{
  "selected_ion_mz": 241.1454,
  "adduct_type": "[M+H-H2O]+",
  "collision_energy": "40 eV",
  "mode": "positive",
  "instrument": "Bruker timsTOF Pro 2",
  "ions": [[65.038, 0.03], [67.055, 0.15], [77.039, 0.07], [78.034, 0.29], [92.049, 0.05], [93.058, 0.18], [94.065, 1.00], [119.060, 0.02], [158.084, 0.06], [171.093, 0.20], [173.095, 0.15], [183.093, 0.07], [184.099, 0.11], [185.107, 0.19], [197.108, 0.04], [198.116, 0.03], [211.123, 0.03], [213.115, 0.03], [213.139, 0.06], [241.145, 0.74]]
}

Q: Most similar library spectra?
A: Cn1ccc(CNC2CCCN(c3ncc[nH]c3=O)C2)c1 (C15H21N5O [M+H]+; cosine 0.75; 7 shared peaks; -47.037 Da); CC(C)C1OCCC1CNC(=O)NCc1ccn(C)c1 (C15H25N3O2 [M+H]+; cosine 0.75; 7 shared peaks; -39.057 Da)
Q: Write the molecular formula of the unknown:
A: C14H18N4O
Q: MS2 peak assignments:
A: 173.095 C10H11N3+; 94.065 C6H8N+; 93.058 C6H7N+; 78.034 C5H4N+; 77.039 C6H5+
Q: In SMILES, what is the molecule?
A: c12n[nH]c(C(=O)NCCn3cccc3)c1CCCC2
Q: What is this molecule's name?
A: N-[2-(1H-pyrrol-1-yl)ethyl]-4,5,6,7-tetrahydro-2H-indazole-3-carboxamide
